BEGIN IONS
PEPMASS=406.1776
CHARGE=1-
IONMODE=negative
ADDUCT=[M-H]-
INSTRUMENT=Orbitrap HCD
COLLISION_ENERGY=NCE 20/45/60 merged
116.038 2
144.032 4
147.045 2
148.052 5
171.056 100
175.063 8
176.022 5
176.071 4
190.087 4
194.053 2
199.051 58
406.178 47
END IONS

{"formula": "C23H25N3O4", "groups": "amide; methoxy; benzene ring; pyrrolidine; pyrimidine", "name": "2-{3-[2-(3,4-dimethoxyphenyl)pyrrolidin-1-yl]-3-oxopropyl}-3,4-dihydroquinazolin-4-one", "smiles": "COc1ccc(C2CCCN2C(=O)CCc2nc(=O)c3ccccc3[nH]2)cc1OC"}
